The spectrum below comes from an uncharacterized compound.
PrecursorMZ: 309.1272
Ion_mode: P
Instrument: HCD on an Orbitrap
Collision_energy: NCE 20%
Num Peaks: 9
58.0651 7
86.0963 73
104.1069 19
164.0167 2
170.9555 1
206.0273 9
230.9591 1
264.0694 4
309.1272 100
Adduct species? [M+H]+
Composition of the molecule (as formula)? C15H20N2O3S
Annotation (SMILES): N(C)(C)CCCOC(=O)CC1Sc2ccccc2NC1=O
